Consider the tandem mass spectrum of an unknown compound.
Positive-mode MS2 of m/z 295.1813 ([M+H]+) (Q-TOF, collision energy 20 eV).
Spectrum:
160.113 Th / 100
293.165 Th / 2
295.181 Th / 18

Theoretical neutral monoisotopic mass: 294.1732. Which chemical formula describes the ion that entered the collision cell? C19H23N2O+. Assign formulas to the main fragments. 160.113 C11H14N+. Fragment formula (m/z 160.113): C11H14N+. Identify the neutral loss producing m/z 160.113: C8H9NO. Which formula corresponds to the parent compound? C19H22N2O. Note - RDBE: 10. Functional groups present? amide, tertiary amine, benzene ring. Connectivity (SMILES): c12ccccc1CN(C(C)C(=O)Nc1ccc(C)cc1)CC2.
